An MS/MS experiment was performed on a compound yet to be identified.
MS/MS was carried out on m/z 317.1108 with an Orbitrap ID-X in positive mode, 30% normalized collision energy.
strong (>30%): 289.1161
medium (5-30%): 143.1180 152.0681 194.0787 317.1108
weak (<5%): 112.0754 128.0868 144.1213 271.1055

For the [M+H]+ case the neutral comes to 317.1108 - 1.0073 = 316.1035 Da.
5 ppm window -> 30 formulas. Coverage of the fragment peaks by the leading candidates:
C9H21N2O8P -0.1 ppm, 94%
C14H15F3N2O3 +0.1 ppm, 97%
C11H16F4N2O4 -3.5 ppm, 94%
m/z 128.0868 fits C14H15F3N2O3 (as C7H11FN+) and rules out C9H21N2O8P.
Consensus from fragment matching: C14H15F3N2O3 (+0.1 ppm error, RDBE 7).
Can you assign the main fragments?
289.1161 C13H16F3N2O2+, loss of carbon monoxide (CO)
271.1055 C13H14F3N2O+, loss of formic acid (or H2O + CO) (CH2O2)
194.0787 C8H11F3NO+, loss of C6H5NO2
152.0681 C6H9F3N+, loss of C8H7NO3
128.0868 C7H11FN+, loss of C7H5F2NO3
112.0754 C6H10NO+, loss of C8H6F3NO2
Portions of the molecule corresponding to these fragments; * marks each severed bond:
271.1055 *c1cc(C(=O)N2CCC(C(F)(F)F)C2(C)C)ccn1
194.0787 *C(=O)N1CCC(C(F)(F)F)C1(C)C
Identified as O=C(O)c1cc(C(=O)N2CCC(C(F)(F)F)C2(C)C)ccn1 (molecular formula C14H15F3N2O3).
